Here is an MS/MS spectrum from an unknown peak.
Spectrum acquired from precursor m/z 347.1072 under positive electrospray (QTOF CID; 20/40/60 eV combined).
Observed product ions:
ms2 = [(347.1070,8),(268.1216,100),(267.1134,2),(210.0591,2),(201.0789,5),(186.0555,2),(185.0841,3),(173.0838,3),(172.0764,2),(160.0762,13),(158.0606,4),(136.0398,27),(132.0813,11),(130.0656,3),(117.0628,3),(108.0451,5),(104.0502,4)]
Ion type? [M+H]+. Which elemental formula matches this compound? C17H18N2O4S. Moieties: amide, benzene ring. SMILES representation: CS(=O)(=O)c1cccc2c1N(C(=O)c1cc(C3CC3)no1)CCC2.
